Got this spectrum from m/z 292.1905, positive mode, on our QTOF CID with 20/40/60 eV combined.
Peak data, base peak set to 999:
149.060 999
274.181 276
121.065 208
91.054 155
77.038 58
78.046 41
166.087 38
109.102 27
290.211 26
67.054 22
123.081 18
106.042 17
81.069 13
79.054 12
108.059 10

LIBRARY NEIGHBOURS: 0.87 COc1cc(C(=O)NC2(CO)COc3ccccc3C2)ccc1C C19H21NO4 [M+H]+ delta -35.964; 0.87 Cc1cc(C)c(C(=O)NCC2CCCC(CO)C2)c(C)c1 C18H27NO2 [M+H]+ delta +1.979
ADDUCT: [M+H]+
CANDIDATE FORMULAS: C15H27F2NS (0.0 ppm), C17H25NO3 (-0.8 ppm), C10H25N7OS (-3.1 ppm), C13H21N7O (+8.5 ppm); 10 CHNOPSFCl formulas within 10 ppm
FORMULA: C17H25NO3
DIAGNOSTIC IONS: 77.038 = phenyl
GROUPS: amide, alcohol, methoxy, benzene ring
SMILES: COc1ccc(C(=O)NCC2(O)CCCCCC2)c(C)c1
